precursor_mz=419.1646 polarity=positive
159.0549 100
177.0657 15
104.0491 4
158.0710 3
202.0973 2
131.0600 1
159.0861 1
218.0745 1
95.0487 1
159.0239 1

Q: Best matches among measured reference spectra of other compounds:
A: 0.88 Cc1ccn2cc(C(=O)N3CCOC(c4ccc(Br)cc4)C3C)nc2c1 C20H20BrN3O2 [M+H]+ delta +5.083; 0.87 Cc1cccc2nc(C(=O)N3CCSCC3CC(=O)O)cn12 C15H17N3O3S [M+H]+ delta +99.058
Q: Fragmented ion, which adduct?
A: [M+H]+
Q: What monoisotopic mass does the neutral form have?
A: 418.1576
Q: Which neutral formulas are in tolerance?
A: C16H29F3N2O3S2 (+0.4 ppm), C22H22N6OS (-0.6 ppm), C14H21ClF2N10O (+4.0 ppm), C22H19FN6O2 (+4.7 ppm); 88 CHNOPSFCl formulas within 5 ppm
Q: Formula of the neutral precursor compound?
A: C22H22N6OS
Q: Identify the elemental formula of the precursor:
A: C22H23N6OS+
Q: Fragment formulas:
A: 159.0549 C9H7N2O+, 158.0710 C9H8N3+, 104.0491 C7H6N+
Q: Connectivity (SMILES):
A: Cc1csc(-c2ccc(N3CCN(C(=O)c4nn(C)c5ccccc45)CC3)nc2)n1
Q: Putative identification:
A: 1-METHYL-3-{4-[5-(4-METHYL-1,3-THIAZOL-2-YL)PYRIDIN-2-YL]PIPERAZINE-1-CARBONYL}-1H-INDAZOLE
Q: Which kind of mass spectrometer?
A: Orbitrap ID-X
Q: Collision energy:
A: NCE 60
